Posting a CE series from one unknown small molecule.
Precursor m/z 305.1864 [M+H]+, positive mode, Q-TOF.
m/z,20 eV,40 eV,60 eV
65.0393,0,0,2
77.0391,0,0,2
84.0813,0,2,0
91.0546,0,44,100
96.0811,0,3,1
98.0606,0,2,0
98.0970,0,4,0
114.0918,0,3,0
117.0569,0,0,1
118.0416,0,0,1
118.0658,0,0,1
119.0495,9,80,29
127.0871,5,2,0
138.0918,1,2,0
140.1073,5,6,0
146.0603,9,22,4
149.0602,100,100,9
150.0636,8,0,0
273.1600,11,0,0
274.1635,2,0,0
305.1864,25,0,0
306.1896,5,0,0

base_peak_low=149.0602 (C9H9O2+); base_peak_high=91.0546 (C7H7+)
Q: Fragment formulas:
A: 273.1600 C16H21N2O2+, 149.0602 C9H9O2+, 146.0603 C9H8NO+, 119.0495 C8H7O+, 91.0546 C7H7+
Q: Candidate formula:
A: C17H24N2O3
Q: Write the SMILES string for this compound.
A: COCc1ccccc1C(=O)NCC1CN(C2CC2)CCO1
